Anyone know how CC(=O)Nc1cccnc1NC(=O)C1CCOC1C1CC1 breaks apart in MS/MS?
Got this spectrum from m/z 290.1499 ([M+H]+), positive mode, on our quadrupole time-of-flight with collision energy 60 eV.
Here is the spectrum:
strong (>30%): 136.051 93.045 110.072
medium (5-30%): 108.056 77.039 119.024 91.029 91.055 79.055 81.045
weak (<5%): 134.072 81.070
Collision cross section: 165.8
